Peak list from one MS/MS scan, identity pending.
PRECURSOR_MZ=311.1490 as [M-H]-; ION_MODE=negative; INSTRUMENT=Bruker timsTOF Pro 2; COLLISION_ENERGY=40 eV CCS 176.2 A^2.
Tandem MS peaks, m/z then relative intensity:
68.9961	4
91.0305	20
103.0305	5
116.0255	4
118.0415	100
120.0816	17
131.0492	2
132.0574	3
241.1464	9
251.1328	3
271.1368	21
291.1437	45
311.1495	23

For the [M-H]- case the neutral comes to 311.1490 + 1.0073 = 312.1563 Da.
Of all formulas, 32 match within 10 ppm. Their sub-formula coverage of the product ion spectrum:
C15H19F3N4 +0.3 ppm, 90%
C10H17FN10O -2.6 ppm, 88%
C13H21FN6S +9.7 ppm, 65%
Equal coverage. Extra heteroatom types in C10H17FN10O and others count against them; C15H19F3N4 stands (+0.3 ppm, RDBE 7).
Given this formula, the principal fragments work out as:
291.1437 C15H17F2N4-, loss of hydrogen fluoride (FH)
271.1368 C15H16FN4-, loss of F2H2
120.0816 C8H10N-, loss of C7H8F3N3
118.0415 C6H4N3-, loss of C9H14F3N
91.0305 C5H3N2-, loss of C10H15F3N2
Record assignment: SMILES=N#Cc1ccc(NCCC2CCN(CC(F)(F)F)CC2)nc1; formula=C15H19F3N4
